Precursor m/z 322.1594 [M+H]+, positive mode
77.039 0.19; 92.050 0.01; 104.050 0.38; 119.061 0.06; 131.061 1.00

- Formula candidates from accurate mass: C16H20F5N (+1.7 ppm), C21H20FNO (-2.4 ppm), C16H23N3O2S (+3.2 ppm), C8H22ClF2N7O2 (+9.2 ppm); 33 CHNOPSFCl formulas within 10 ppm
- Predicted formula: C16H23N3O2S
- The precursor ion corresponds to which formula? C16H24N3O2S+
- Which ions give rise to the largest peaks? 131.061 C8H7N2+; 119.061 C7H7N2+; 77.039 C6H5+
- Going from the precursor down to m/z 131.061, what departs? C8H17NO2S
- Telltale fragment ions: 77.039 = phenyl
- What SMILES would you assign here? CN(Cc1nc2ccccc2[nH]1)S(=O)(=O)CCC1CCCC1
- Instrument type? Bruker timsTOF Pro 2
- CE: 60 eV
- Collision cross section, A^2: 182.7
